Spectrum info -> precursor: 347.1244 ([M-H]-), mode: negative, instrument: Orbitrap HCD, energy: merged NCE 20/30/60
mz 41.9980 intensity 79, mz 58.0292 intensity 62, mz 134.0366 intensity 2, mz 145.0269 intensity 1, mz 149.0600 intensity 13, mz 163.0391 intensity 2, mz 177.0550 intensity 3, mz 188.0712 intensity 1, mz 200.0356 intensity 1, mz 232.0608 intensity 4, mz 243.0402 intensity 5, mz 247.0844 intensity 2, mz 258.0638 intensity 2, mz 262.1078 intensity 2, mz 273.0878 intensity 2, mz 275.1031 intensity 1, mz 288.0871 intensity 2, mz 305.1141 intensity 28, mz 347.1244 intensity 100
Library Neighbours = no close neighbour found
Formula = C17H20N2O6
Smiles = COC(=O)C1=C(C)NC(=O)N(C(C)=O)C1c1ccc(OC)c(OC)c1
